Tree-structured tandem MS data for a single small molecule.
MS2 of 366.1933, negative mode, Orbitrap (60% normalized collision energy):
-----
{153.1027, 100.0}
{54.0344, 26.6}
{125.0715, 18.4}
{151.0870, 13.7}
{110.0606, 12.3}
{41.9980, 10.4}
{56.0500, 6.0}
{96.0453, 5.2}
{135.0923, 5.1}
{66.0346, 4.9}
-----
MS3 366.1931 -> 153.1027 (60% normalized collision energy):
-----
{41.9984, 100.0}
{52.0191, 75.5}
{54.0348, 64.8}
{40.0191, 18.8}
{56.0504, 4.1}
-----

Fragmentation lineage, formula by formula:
C20H24N5O2- -(C12H11N3O)-> C8H13N2O-
Identify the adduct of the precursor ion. [M-H]-. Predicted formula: C20H25N5O2. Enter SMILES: O=C(NC1CC1)C1CCCN1C(=O)NCc1cnn(Cc2ccccc2)c1.
